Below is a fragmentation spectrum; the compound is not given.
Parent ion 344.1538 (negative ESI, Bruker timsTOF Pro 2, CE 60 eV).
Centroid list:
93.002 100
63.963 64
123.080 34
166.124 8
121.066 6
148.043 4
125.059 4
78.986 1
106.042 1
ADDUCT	[M-H]-
NEUTRAL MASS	345.1610
FORMULA	C16H27NO5S
RDBE	4
GROUPS	carboxylic acid, amide, piperidine
SMILES	CCS(=O)(=O)C1CCN(C(=O)CC2(CC(=O)O)CCCC2)CC1
